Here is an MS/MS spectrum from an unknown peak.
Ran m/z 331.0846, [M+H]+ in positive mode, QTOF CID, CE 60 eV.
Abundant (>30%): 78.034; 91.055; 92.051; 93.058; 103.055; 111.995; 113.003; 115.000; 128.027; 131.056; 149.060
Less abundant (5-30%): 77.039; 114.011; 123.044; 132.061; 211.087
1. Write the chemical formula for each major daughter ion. 149.060 C9H9O2+, 113.003 C8HO+, 111.995 C5H3ClN+, 103.055 C8H7+, 91.055 C7H7+
2. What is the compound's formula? C17H15ClN2O3
3. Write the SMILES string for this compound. c1cncc(Cl)c1C(=O)NC1CC1c1ccc2c(c1)OCCO2
4. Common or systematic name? 3-chloro-N-[2-(2,3-dihydro-1,4-benzodioxin-6-yl)cyclopropyl]pyridine-4-carboxamide
